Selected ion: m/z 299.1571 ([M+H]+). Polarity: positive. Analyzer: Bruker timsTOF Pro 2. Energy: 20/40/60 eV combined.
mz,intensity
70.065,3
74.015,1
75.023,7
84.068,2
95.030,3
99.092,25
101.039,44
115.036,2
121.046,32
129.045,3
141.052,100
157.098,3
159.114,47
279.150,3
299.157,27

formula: C15H20F2N2O2
name: 3-{4-[1-(2,4-difluorophenyl)ethyl]piperazin-1-yl}propanoic acid
smiles: CC(c1ccc(F)cc1F)N1CCN(CCC(=O)O)CC1
